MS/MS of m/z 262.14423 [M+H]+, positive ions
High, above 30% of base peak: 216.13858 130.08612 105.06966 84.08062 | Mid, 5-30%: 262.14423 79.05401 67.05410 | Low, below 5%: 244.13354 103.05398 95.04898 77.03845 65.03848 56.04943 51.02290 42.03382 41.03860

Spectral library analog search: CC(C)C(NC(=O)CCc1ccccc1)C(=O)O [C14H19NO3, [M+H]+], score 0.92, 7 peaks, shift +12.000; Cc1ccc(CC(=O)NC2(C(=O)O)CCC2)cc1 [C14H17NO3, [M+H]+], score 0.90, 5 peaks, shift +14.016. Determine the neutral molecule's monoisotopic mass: 261.1365. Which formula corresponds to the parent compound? C15H19NO3. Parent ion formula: C15H20NO3+. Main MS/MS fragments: 130.08612 C6H12NO2+, 105.06966 C8H9+, 84.08062 C5H10N+. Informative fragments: 77.03845 = phenyl. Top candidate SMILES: Cc1cccc(CC(=O)NC2(C(=O)O)CCCC2)c1. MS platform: Orbitrap ID-X, MSn scans merged into one pseudo-MS2. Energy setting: stepped or merged NCE 15/20/40/60.
